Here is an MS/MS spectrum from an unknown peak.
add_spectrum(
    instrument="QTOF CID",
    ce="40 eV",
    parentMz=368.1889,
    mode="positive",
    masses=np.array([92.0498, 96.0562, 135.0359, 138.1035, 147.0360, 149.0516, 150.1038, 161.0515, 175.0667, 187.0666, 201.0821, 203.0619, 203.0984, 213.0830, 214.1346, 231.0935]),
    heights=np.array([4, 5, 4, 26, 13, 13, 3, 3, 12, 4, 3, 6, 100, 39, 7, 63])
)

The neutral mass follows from [M+H]+ as 368.1889 - 1.0073 = 367.1816 Da.
Neutral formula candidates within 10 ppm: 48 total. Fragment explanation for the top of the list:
C14H30ClN5O2S +2.0 ppm, 96%
C20H22FN5O +2.1 ppm, 100%
C12H29N7O2S2 -2.2 ppm, 98%
Most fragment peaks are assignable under C20H22FN5O, so it is kept (+2.1 ppm, RDBE 12).
Sub-formulas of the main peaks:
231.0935 C13H12FN2O+, loss of C7H11N3
213.0830 C13H10FN2+, loss of C7H13N3O
203.0984 C12H12FN2+, loss of C8H11N3O
203.0619 C11H8FN2O+, loss of C9H15N3
175.0667 C10H8FN2+, loss of C10H15N3O
149.0516 C8H6FN2+, loss of C12H17N3O
147.0360 C8H4FN2+, loss of C12H19N3O
With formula C20H22FN5O, the structure that explains the spectrum is CC1CC1c1cc(NC(=O)C2CCN(c3ccc(C#N)cc3F)CC2)[nH]n1.
